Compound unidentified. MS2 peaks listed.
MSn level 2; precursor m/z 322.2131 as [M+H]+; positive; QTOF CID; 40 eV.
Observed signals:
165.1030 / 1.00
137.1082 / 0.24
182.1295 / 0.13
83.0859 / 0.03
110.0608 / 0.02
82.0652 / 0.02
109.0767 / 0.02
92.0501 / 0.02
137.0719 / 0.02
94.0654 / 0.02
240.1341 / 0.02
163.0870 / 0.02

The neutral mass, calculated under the [M+H]+ assumption, is 322.2131 - 1.0073 = 321.2058 Da.
Note: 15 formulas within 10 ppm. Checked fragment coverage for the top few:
C17H27N3O3 +1.8 ppm, 96%
C11H28N7O2P +5.0 ppm, 32%
C10H24FN9O2 +6.6 ppm, 32%
Taking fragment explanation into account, C17H27N3O3 ranks highest (+1.8 ppm; RDBE 6).
Key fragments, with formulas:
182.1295 C9H16N3O+, loss of C8H12O2
165.1030 C9H13N2O+, loss of C8H15NO2
137.1082 C8H13N2+, loss of C9H15NO3
Fragment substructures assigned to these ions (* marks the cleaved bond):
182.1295 *NCc1c(CC)c(CC)n[nH]c1=O
165.1030 *Cc1c(CC)c(CC)n[nH]c1=O
These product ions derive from CCc1n[nH]c(=O)c(CNC(=O)COC2CCCCC2)c1CC, molecular formula C17H27N3O3.
